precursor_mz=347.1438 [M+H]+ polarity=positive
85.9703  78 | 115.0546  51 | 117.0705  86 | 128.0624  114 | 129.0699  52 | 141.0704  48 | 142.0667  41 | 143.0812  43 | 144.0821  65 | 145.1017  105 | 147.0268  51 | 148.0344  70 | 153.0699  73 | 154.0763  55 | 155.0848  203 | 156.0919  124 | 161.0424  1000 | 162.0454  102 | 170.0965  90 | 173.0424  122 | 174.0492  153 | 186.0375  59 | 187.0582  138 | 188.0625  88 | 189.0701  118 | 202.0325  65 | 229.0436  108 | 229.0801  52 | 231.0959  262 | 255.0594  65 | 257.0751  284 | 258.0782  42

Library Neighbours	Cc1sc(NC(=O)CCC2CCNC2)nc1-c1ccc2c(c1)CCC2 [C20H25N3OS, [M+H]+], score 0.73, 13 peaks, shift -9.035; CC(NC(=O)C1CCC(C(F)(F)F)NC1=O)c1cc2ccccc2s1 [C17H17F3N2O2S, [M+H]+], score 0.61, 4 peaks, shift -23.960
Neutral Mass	346.1351
Candidate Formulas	C16H27O4PS (-0.7 ppm), C18H22N2O3S (+4.1 ppm), C15H26N2O3S2 (-5.7 ppm), C14H26F3O2PS (+6.4 ppm), C10H21F3N6O2S (-9.7 ppm); 76 CHNOPSFCl formulas within 10 ppm
Formula	C18H22N2O3S
Fragments	257.0751 C14H13N2OS+; 231.0959 C13H15N2S+; 229.0436 C12H9N2OS+
Smiles	Cc1sc(NC(=O)C(C)(O)C(C)O)nc1-c1ccc2c(c1)CCC2
Name	N-[4-(2,3-dihydro-1H-inden-5-yl)-5-methyl-1,3-thiazol-2-yl]-2,3-dihydroxy-2-methylbutanamide
Instrument	Bruker timsTOF Pro 2
Collision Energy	60 eV
Ccs	191.2
